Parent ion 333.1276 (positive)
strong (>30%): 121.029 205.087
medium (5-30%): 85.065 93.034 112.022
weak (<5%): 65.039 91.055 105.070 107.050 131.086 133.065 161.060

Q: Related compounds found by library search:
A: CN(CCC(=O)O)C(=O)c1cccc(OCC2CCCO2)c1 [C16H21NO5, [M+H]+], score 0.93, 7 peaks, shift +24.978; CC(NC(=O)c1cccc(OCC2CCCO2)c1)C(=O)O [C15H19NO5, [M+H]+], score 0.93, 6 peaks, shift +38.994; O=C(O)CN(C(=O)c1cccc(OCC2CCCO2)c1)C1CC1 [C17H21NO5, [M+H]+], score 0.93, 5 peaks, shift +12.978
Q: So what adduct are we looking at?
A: [M+H]+
Q: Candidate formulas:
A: C17H20N2O3S (+2.6 ppm), C9H17ClN10O2 (-6.4 ppm), C11H25O9P (-9.9 ppm); 75 CHNOPSFCl formulas within 10 ppm
Q: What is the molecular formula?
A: C17H20N2O3S
Q: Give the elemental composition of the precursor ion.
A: C17H21N2O3S+
Q: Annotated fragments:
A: 205.087 C12H13O3+, 121.029 C7H5O2+, 93.034 C6H5O+
Q: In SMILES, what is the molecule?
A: Cc1csc(CNC(=O)c2cccc(OCC3CCCO3)c2)n1
Q: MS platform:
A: Bruker timsTOF Pro 2
Q: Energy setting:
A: 40 eV
Q: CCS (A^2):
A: 184.7
